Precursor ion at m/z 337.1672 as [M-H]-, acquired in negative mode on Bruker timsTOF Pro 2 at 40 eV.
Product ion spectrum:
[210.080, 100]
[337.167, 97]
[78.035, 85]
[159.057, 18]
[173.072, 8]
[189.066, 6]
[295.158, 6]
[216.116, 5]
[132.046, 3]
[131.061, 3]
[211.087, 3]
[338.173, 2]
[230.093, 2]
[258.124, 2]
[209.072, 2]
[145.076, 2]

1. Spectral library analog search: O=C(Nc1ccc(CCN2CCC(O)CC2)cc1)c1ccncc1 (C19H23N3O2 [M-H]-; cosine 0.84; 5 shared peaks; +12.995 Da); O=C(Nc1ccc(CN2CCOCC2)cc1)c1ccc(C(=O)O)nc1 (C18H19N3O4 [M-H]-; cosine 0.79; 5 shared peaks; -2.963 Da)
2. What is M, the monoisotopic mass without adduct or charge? 338.1743
3. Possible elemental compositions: C19H22N4O2 (+0.6 ppm), C11H27ClN8S (-6.8 ppm), C19H27FO2S (+8.6 ppm), C11H23FN6O5 (+9.1 ppm); 37 CHNOPSFCl formulas within 10 ppm
4. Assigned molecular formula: C19H22N4O2
5. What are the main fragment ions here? 210.080 C13H10N2O-; 159.057 C9H7N2O-; 78.035 C5H4N-
6. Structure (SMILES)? CC(=O)N1CCN(Cc2cccc(NC(=O)c3ccncc3)c2)CC1
